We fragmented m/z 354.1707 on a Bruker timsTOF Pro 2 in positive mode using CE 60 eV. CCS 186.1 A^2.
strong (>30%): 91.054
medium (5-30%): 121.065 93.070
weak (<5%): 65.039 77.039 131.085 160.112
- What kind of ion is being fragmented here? [M+H]+
- Computed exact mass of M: 353.1627
- Which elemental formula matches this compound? C21H23NO4
- Formula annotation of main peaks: 121.065 C8H9O+, 93.070 C7H9+, 91.054 C7H7+, 65.039 C5H5+
- SMILES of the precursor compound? COc1ccccc1CC(=O)N1CCC(C(=O)O)(c2ccccc2)CC1
